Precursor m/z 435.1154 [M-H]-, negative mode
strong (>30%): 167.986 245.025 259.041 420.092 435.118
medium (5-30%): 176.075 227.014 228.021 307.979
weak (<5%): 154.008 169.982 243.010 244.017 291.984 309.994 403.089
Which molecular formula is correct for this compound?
C21H25ClN2O4S
Precursor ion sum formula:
C21H24ClN2O4S-
Which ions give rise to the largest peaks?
420.092 C20H21ClN2O4S-, 403.089 C20H20ClN2O3S-, 309.994 C13H9ClNO4S-, 307.979 C13H7ClNO4S-, 291.984 C13H7ClNO3S-, 228.021 C13H7ClNO-, 176.075 C7H14NO2S-, 167.986 C7H3ClNO2-
Compute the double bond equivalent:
10
Assigned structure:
COc1ccc(Cl)cc1NC(=O)c1cccc(S(=O)(=O)N(C)C2CCCCC2)c1
Instrument:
Bruker timsTOF Pro 2
Which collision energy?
40 eV
Collision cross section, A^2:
202.3
